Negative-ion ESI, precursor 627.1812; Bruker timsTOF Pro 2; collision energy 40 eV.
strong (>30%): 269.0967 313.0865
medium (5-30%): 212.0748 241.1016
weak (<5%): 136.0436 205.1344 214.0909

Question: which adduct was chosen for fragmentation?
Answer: [2M-H]-
Question: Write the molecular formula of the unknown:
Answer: C13H18N2O5S
Question: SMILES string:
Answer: CC(C)(C)NS(=O)(=O)c1ccc(C(=O)NCC(=O)O)cc1
Question: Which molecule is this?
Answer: 2-{[4-(tert-butylsulfamoyl)phenyl]formamido}acetic acid
